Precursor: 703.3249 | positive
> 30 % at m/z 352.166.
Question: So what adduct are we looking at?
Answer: [2M+H]+
Question: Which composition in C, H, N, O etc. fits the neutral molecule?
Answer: C20H21N3O3
Question: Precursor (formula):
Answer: C40H43N6O6+
Question: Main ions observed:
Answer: 352.166 C20H22N3O3+
Question: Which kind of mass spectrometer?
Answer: Bruker timsTOF Pro 2
Question: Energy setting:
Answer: 40 eV
Question: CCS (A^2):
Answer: 257.0
